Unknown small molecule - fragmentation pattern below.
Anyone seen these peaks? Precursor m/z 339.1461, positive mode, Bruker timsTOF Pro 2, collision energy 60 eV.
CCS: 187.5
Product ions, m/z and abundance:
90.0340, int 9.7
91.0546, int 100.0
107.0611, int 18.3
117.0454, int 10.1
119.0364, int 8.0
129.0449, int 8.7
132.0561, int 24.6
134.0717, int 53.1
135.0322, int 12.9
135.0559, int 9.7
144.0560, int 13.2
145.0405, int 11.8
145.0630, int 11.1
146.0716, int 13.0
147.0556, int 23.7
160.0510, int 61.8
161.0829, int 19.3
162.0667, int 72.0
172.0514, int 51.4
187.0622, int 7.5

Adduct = [M+H]+
Fragments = 172.0514 C9H6N3O+, 161.0829 C8H9N4+, 147.0556 C8H7N2O+, 146.0716 C8H8N3+, 145.0405 C8H5N2O+, 144.0560 C8H6N3+, 107.0611 C6H7N2+, 91.0546 C7H7+
Diagnostic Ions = 91.0546 = benzyl/tropylium
Formula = C18H18N4O3
Smiles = COC(=O)Nc1cccc(NCc2noc(Cc3ccccc3)n2)c1
